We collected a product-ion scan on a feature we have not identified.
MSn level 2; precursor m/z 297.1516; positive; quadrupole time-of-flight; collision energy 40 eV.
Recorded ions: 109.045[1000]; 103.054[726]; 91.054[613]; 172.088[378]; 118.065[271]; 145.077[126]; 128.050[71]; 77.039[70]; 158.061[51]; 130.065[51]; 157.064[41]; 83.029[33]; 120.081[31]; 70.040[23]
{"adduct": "[M+H]+", "neutral_mass": "296.1437", "fragments": "109.045 C7H6F+, 103.054 C8H7+, 91.054 C7H7+", "diagnostic_ions": "109.045 = fluorobenzyl, 91.054 = benzyl/tropylium, 77.039 = phenyl", "formula": "C17H17FN4", "rdbe": "11", "groups": "secondary amine; benzene ring; aryl fluoride", "smiles": "c1(C(Cn2cncn2)NCc2ccccc2F)ccccc1"}
